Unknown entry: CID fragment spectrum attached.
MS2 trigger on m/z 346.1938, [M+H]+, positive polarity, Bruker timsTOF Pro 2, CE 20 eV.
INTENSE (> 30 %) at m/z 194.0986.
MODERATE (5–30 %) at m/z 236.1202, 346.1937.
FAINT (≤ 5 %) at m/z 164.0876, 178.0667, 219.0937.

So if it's [M+H]+, the molecule itself is 346.1938 - 1.0073 = 345.1865 Da.
The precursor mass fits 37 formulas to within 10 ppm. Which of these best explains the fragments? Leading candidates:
C12H24FN9S +1.7 ppm, 100%
C11H23N9O4 -2.3 ppm, 100%
C19H24FN3O2 +3.7 ppm, 100%
Fragment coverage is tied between C19H24FN3O2 and C11H23N9O4; the assignment is C19H24FN3O2 (+3.7 ppm, RDBE 9).
Main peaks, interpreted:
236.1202 C12H15FN3O+, loss of C7H10O
194.0986 C11H13FNO+, loss of C8H12N2O
Annotated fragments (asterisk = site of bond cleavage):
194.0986 *CN1CCOC(c2ccccc2F)C1
With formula C19H24FN3O2, the structure that explains the spectrum is Fc1ccccc1C1CN(Cc2noc(C3CCCCC3)n2)CCO1.
The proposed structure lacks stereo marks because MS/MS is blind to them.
